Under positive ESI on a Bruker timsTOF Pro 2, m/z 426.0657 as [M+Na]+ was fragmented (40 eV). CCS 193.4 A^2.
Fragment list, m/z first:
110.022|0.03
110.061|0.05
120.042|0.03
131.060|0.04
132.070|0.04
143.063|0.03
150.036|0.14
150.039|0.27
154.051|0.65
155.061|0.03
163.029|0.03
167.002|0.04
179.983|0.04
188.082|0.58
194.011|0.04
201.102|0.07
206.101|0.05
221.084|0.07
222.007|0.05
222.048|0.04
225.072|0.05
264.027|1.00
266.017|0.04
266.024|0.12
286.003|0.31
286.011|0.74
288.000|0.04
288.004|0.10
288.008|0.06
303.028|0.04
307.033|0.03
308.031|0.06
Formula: C17H17N5O3S2
Smiles: Cc1ccc(Nc2nnc(SCC(=O)NC(=O)NCc3ccco3)s2)cc1
